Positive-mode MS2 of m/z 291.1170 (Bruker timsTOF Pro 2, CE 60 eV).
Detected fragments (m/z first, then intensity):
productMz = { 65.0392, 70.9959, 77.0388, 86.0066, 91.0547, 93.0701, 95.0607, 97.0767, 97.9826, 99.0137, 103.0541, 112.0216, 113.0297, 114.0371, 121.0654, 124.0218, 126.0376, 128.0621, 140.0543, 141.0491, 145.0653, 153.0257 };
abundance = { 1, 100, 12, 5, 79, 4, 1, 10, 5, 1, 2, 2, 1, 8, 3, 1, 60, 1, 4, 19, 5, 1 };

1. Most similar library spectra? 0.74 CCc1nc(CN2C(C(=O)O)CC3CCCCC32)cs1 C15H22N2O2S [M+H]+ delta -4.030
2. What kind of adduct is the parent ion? [M+H]+
3. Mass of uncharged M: 290.1089
4. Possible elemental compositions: C15H18N2O2S (+2.8 ppm), C13H23O3PS (-2.9 ppm), C14H23ClO2S (-3.5 ppm), C8H21ClFN4O2P (+7.8 ppm), C17H19ClO2 (+8.2 ppm); 38 CHNOPSFCl formulas within 10 ppm
5. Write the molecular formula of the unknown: C15H18N2O2S
6. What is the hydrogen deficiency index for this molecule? 8
7. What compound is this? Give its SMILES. CCc1nc(CNC(=O)COc2ccc(C)cc2)cs1
